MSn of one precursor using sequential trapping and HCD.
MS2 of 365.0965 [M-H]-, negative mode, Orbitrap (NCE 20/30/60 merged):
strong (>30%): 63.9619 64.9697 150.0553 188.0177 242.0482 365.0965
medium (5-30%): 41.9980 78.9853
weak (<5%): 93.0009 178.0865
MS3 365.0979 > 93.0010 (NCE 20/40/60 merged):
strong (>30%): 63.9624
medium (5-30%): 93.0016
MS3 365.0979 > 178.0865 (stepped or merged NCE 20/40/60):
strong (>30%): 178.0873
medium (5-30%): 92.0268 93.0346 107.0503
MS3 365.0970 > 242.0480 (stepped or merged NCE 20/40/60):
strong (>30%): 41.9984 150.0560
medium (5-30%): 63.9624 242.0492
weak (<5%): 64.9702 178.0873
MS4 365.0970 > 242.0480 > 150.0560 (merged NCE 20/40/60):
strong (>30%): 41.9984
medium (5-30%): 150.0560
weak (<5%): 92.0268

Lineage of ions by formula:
C17H18FN2O4S- -(C15H13FN2O2)-> C2H5O2S-
C17H18FN2O4S- -(C7H6FNO2S)-> C10H12NO2-
C17H18FN2O4S- -(C7H6FN)-> C10H12NO4S- -(C2H4O2S)-> C8H8NO2-
FORMULA: C17H19FN2O4S
SMILES: COc1cccc(C(=O)NCCS(=O)(=O)NCc2ccc(F)cc2)c1
